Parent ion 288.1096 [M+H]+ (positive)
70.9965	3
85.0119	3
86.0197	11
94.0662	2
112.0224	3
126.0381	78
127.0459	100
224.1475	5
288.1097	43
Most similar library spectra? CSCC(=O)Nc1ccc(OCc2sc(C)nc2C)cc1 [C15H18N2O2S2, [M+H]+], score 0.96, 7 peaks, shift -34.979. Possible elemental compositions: C13H21NO2S2 (+3.3 ppm), C7H15F2N5O5 (-6.3 ppm), C7H18ClN5O5 (+9.3 ppm); 28 CHNOPSFCl formulas within 10 ppm. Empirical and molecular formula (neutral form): C13H21NO2S2. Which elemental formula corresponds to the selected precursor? C13H22NO2S2+. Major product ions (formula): 127.0459 C6H9NS+; 126.0381 C6H8NS+; 86.0197 C4H6S+; 85.0119 C4H5S+; 70.9965 C3H3S+. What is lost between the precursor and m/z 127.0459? C7H13O2S. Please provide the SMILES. Cc1nc(CS(=O)(=O)CC2CCCCC2)sc1C. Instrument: Bruker timsTOF Pro 2. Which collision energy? 20/40/60 eV combined. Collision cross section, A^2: 169.9.
